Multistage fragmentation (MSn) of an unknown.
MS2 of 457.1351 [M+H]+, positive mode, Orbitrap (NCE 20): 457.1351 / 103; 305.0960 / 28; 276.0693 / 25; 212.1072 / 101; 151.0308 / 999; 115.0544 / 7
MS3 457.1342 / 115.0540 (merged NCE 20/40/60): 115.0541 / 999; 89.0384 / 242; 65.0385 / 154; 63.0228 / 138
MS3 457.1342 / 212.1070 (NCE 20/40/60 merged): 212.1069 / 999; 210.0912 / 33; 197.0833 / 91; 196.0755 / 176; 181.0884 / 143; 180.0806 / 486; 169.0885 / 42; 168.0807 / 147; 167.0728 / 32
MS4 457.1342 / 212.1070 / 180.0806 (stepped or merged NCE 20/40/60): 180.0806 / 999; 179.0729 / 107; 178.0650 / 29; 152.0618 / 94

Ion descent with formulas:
C24H26ClN2O3S+, minus C15H19ClN2O3S gives C9H7+
formula: C24H25ClN2O3S
smiles: COc1ccc(S(=O)(=O)Nc2ccccc2CN(C)CC=Cc2ccc(Cl)cc2)cc1
name: kn-92
